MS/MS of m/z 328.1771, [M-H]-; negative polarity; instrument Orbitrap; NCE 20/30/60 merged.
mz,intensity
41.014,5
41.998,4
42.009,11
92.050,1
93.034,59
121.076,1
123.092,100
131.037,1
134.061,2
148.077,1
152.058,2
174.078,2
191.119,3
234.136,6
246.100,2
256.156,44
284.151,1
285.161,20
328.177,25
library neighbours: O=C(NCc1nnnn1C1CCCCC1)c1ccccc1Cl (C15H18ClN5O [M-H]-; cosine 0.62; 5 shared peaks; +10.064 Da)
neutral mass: 329.1852
formula: C17H23N5O2
fragments: 256.156 C14H18N5-, 234.136 C11H16N5O-, 93.034 C6H5O-
diagnostic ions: 41.998 = cyanate
smiles: CC(Oc1ccccc1)C(=O)NCc1nnnn1C1CCCCC1
